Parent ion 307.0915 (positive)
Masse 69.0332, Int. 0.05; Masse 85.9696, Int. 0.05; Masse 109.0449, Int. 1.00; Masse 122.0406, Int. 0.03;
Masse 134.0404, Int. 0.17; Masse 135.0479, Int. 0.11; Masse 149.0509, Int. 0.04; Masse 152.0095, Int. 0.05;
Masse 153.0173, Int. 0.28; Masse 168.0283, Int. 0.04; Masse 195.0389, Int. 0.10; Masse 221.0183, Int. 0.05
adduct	[M+H]+
formula	C15H15FN2O2S
fragments	221.0183 C10H6FN2OS+; 195.0389 C9H8FN2S+; 109.0449 C7H6F+; 69.0332 C4H5O+
smiles	CC1OCCC1C(=O)Nc1ncc(-c2ccc(F)cc2)s1
instrument	Bruker timsTOF Pro 2
collision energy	60 eV
ccs	170.1
